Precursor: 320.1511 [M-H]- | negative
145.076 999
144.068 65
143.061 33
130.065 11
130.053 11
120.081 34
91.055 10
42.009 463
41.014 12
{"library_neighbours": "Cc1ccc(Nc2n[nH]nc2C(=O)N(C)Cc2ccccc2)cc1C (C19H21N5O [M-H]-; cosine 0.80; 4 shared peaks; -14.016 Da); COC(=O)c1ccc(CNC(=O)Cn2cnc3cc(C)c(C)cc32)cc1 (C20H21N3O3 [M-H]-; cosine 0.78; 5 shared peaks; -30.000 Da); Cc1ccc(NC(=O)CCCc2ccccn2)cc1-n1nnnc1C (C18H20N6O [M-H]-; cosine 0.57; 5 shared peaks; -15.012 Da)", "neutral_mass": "321.1590", "candidate_formulas": "C10H20F5N5O (-1.3 ppm), C18H19N5O (-1.8 ppm), C13H19F4N5 (+2.2 ppm), C17H23NO5 (+2.3 ppm), C12H24ClF4N3 (-3.5 ppm); 11 CHNOPSFCl formulas within 5 ppm", "formula": "C18H19N5O", "precursor_ion": "C18H18N5O-", "rdbe": "12", "smiles": "Cc1ccc(-n2nnnc2CNC(=O)Cc2ccccc2)cc1C", "instrument": "Orbitrap ID-X", "collision_energy": "NCE 60%"}
